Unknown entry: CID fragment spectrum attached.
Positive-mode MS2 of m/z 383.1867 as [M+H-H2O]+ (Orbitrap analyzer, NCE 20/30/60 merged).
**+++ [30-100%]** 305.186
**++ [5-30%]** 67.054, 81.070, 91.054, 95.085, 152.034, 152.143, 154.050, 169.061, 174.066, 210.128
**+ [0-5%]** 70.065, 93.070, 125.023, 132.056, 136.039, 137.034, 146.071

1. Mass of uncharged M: 400.1899
2. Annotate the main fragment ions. 210.128 C15H16N+, 174.066 C9H8N3O+, 146.071 C8H8N3+, 132.056 C7H6N3+, 95.085 C7H11+, 91.054 C7H7+, 81.070 C6H9+
3. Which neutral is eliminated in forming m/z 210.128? C9H7N3O
4. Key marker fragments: 91.054 = benzyl/tropylium
5. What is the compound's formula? C24H24N4O2
6. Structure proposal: O=C(CCc1nc2ncccc2[nH]1)N(Cc1ccccc1)CC(O)c1ccccc1
